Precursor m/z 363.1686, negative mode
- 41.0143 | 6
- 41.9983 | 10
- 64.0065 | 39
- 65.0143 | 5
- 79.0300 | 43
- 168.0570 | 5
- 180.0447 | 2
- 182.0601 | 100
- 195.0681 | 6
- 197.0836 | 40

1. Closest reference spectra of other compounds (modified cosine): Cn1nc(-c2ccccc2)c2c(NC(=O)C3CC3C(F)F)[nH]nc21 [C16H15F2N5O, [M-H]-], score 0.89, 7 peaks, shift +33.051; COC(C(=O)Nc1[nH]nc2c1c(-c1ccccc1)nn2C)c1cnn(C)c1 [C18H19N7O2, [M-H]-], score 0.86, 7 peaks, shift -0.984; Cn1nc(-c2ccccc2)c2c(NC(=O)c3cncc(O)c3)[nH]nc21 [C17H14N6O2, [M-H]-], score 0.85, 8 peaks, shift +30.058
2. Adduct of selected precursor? [M-H]-
3. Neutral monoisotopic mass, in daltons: 364.1760
4. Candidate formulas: C18H20N8O (-0.4 ppm), C15H29N2O6P (-1.2 ppm), C10H24N10O3S (+1.4 ppm), C11H26F2N4O7 (-3.0 ppm); 26 CHNOPSFCl formulas within 5 ppm
5. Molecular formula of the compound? C18H20N8O
6. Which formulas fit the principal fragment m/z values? 197.0836 C11H9N4-; 64.0065 C3N2-; 41.9983 CNO-
7. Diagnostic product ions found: 41.9983 = cyanate
8. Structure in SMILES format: Cc1c(C(=O)Nc2[nH]nc3c2c(-c2ccccc2)nn3C)nnn1C(C)C
9. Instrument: Orbitrap ID-X
10. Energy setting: NCE 60
